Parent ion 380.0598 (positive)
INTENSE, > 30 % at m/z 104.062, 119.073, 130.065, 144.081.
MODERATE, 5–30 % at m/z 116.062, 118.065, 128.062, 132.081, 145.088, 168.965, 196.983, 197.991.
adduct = [M+H]+
neutral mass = 379.0532
formula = C16H18BrN3O3
fragments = 197.991 C8H9BrN+; 168.965 C7H6Br+; 145.088 C10H11N+; 144.081 C10H10N+; 132.081 C9H10N+; 130.065 C9H8N+; 128.062 C10H8+; 104.062 C8H8+
smiles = Cc1cc(CNC(=O)N2CCOC(c3ccccc3Br)C2)on1
instrument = Orbitrap ID-X
collision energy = NCE 60%
